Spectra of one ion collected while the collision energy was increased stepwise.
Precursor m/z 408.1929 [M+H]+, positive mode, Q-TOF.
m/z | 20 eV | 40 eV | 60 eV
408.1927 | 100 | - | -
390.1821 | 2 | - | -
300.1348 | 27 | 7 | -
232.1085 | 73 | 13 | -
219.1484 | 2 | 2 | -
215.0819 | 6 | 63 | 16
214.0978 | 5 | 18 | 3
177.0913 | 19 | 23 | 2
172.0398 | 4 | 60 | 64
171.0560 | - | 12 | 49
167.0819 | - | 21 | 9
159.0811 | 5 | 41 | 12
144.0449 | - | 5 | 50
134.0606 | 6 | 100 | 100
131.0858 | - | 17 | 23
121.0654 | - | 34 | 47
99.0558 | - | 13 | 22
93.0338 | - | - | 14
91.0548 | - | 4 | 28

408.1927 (C23H26N3O4+) dominates at low energy and 134.0606 (C8H8NO+) at high energy.
Fragments	300.1348 C16H18N3O3+; 232.1085 C12H14N3O2+; 215.0819 C12H11N2O2+; 214.0978 C12H12N3O+; 177.0913 C11H13O2+; 172.0398 C10H6NO2+; 171.0560 C10H7N2O+; 167.0819 C8H11N2O2+
Formula	C23H25N3O4
Smiles	Cc1ccccc1OCCCC(=O)N1CCNC(=O)C1Cc1nc2ccccc2o1
Name	3-[(1,3-benzoxazol-2-yl)methyl]-4-[4-(2-methylphenoxy)butanoyl]piperazin-2-one
